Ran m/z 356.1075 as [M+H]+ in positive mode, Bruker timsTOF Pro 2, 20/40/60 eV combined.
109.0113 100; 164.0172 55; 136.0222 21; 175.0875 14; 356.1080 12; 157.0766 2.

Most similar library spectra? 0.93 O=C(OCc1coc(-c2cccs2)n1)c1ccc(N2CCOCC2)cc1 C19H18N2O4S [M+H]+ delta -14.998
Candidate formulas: C18H17N3O3S (+3.3 ppm), C9H22N7O2PS2 (-3.3 ppm), C12H18N7O2PS (+6.2 ppm); 92 CHNOPSFCl formulas within 10 ppm
From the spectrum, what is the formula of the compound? C18H17N3O3S
Major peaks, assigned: 175.0875 C10H11N2O+; 164.0172 C8H6NOS+; 136.0222 C7H6NS+
Substructures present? ester; pyridine; pyrrolidine; thiophene
Write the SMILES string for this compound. O=C(OCc1coc(-c2cccs2)n1)c1cccnc1N1CCCC1
